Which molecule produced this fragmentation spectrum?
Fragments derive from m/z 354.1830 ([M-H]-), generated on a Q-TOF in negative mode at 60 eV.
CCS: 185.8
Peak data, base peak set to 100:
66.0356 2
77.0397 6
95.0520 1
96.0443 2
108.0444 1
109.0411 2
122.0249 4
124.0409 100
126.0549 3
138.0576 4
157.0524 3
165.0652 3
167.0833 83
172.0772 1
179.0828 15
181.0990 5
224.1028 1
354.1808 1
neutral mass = 355.1896
formula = C20H25N3O3
rdbe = 10
smiles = CC12CN(CC(=O)NC(c3ccccc3)C3CC3)CC1(C)C(=O)NC2=O
name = 2-{3a,6a-dimethyl-4,6-dioxo-octahydropyrrolo[3,4-c]pyrrol-2-yl}-N-[cyclopropyl(phenyl)methyl]acetamide
